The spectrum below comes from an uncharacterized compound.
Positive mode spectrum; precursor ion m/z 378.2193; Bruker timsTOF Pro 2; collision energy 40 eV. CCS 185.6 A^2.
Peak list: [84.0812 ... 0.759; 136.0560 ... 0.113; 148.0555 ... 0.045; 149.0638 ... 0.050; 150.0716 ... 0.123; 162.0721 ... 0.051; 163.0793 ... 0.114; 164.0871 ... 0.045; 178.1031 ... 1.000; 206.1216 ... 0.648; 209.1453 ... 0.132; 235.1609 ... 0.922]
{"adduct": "[M+H]+", "neutral_mass": "377.2115", "formula": "C20H28FN3O3", "groups": "carboxylic acid, amide, tertiary amine, aniline nitrogen, benzene ring, piperazine, aryl fluoride", "smiles": "CCN1CCN(c2ccc(F)cc2C(C)NC(=O)C2(C(=O)O)CCC2)CC1"}
